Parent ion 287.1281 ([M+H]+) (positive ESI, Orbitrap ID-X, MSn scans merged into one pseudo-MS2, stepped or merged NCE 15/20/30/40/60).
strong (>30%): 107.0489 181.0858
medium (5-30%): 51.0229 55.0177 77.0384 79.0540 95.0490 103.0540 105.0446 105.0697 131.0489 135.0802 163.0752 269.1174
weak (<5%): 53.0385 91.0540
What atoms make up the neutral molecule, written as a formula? C17H18O4. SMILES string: COc1cccc(OC)c1C(=O)CCc1ccc(O)cc1.
